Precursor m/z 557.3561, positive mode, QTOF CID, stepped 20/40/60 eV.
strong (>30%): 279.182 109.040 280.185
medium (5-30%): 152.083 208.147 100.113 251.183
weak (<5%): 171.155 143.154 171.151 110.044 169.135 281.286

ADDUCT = [2M+H]+
FORMULA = C14H22N4O2
PRECURSOR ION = C28H45N8O4+
FRAGMENTS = 279.182 C14H23N4O2+, 152.083 C7H10N3O+, 143.154 C8H19N2+, 109.040 C5H5N2O+, 100.113 C6H14N+
RDBE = 6
SMILES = Cc1[nH]ncc1C(=O)N1CCN(CC(C)C)C(=O)C1C
